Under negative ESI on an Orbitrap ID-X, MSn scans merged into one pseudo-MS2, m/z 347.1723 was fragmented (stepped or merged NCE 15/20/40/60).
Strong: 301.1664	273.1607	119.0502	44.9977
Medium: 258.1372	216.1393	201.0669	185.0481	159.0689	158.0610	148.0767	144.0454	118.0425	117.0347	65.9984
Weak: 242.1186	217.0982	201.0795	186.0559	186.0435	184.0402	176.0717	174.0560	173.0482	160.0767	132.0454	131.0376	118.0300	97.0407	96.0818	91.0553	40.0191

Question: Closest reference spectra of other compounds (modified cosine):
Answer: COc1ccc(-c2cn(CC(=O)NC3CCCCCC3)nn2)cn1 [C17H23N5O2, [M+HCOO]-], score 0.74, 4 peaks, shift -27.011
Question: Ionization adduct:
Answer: [M+HCOO]-
Question: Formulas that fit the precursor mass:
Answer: C16H22N4O2 (-0.6 ppm), C16H30OS2 (+1.0 ppm), C13H26ClF3N2 (+1.4 ppm), C11H25F3N4S (-3.7 ppm); 11 CHNOPSFCl formulas within 5 ppm
Question: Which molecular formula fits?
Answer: C16H22N4O2
Question: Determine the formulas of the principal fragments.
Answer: 301.1664 C16H21N4O2-, 159.0689 C10H9NO-, 144.0454 C9H6NO-, 119.0502 C8H7O-, 117.0347 C8H5O-
Question: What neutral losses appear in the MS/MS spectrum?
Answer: CH2O2 (formic acid from the adduct) to 301.1664
Question: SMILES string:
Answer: CC(c1cccc(O)c1)N(C)C(=O)c1cn(C(C)(C)C)nn1
